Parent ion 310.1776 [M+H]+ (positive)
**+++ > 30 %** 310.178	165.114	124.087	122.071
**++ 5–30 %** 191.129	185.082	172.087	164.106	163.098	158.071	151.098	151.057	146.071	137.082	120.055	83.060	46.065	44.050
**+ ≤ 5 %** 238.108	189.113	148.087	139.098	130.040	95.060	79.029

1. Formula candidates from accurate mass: C18H22F3N (-0.4 ppm), C16H19N7 (+0.4 ppm), C12H24FN3O5 (+1.0 ppm), C13H28FN3S2 (-1.8 ppm), C15H23N3O4 (+4.7 ppm); 11 CHNOPSFCl formulas within 5 ppm
2. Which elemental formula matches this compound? C16H19N7
3. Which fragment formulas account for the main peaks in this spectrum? 165.114 C8H13N4+; 146.071 C8H8N3+; 137.082 C6H9N4+; 124.087 C6H10N3+; 122.071 C6H8N3+
4. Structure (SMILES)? CN(C)c1ccc(N2CCN(c3cnccc3C#N)CC2)nn1
5. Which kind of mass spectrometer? Orbitrap ID-X
6. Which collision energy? 45% (normalized)
